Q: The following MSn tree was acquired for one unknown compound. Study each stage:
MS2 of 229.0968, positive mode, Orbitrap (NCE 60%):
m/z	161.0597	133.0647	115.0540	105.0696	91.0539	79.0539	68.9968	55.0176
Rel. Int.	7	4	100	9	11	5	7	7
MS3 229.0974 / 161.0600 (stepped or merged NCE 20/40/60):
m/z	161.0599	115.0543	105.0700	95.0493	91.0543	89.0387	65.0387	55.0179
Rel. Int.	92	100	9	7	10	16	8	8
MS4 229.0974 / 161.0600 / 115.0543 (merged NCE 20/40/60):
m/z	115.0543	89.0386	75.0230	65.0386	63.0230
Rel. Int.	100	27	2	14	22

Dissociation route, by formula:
C13H13N2O2+, minus C3H4N2 gives C10H9O2+, minus CH2O2 gives C9H7+
How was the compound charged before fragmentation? [M+H]+
Elemental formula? C13H12N2O2
Write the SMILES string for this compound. O=C(O)C=Cc1ccc(Cn2ccnc2)cc1
Record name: ozagrel
